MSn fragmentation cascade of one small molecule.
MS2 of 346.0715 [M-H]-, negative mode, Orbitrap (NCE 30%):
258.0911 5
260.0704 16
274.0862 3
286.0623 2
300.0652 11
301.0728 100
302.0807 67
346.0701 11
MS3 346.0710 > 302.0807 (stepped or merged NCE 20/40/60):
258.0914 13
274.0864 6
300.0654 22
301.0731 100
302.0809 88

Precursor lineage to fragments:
C20H12NO5- -(CO2)-> C19H12NO3-
1. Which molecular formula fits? C20H13NO5
2. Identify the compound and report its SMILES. Nc1ccc2c(c1)C(=O)OC21c2ccc(O)cc2Oc2cc(O)ccc21
3. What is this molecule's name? 5-Aminofluorescein
